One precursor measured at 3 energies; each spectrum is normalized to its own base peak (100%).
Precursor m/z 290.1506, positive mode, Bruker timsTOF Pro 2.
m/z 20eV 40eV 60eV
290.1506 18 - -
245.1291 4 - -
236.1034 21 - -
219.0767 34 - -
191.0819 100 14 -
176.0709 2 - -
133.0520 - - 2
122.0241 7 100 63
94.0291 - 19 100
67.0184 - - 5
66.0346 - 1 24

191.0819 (C10H11N2O2+) rules the low-energy spectrum, and 94.0291 (C5H4NO+) rules the high-energy one.
ADDUCT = [M+H]+
FRAGMENTS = 236.1034 C11H14N3O3+; 219.0767 C11H11N2O3+; 191.0819 C10H11N2O2+; 122.0241 C6H4NO2+; 94.0291 C5H4NO+; 66.0346 C4H4N+
FORMULA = C15H19N3O3
NAME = 1-(2-cyclobutoxypyridine-4-carbonyl)pyrrolidine-2-carboxamide
SMILES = NC(=O)C1CCCN1C(=O)c1ccnc(OC2CCC2)c1
